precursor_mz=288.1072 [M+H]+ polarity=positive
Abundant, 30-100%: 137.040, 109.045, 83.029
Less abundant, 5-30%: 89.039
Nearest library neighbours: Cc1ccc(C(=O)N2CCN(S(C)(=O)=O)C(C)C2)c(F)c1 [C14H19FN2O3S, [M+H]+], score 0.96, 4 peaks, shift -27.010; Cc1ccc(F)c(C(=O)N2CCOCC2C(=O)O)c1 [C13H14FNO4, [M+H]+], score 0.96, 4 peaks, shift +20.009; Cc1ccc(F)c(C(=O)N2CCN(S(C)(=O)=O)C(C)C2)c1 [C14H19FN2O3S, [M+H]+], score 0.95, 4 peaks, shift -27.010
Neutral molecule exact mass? 287.0991
Possible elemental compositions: C13H18FNO3S (+2.7 ppm), C16H17NO2S (+6.7 ppm), C8H21N3O4S2 (+9.0 ppm), C11H18ClN5S (+9.7 ppm); 28 CHNOPSFCl formulas within 10 ppm
Top-ranked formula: C13H18FNO3S
Note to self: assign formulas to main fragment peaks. 137.040 C8H6FO+; 109.045 C7H6F+; 89.039 C7H5+
Compound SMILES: Cc1ccc(C(=O)NCC(C)(C)S(C)(=O)=O)c(F)c1
Which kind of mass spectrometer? Bruker timsTOF Pro 2
Energy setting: 60 eV
Collision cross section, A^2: 159.3
